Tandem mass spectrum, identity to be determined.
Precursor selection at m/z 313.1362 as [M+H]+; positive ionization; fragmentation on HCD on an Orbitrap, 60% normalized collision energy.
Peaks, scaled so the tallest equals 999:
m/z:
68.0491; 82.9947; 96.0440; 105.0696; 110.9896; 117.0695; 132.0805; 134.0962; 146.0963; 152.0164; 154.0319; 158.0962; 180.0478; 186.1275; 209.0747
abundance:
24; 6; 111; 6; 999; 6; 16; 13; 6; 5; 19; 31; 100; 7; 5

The [M+H]+ assignment implies a neutral mass of 313.1362 - 1.0073 = 312.1289 Da.
Of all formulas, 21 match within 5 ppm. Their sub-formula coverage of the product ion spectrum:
C8H18F2N8OS -1.0 ppm, 100%
C18H20N2OS -2.3 ppm, 100%
C10H22ClFN6S -3.2 ppm, 88%
Equal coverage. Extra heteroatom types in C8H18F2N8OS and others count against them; C18H20N2OS stands (-2.3 ppm, RDBE 10).
Working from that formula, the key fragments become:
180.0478 C9H10NOS+, loss of C9H11N
158.0962 C11H12N+, loss of C7H9NOS
110.9896 C5H3OS+, loss of C13H18N2
96.0440 C5H6NO+, loss of C13H15NS
These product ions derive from O=C(c1ccsc1)N1CCC(N2CCc3ccccc3C2)C1, molecular formula C18H20N2OS.
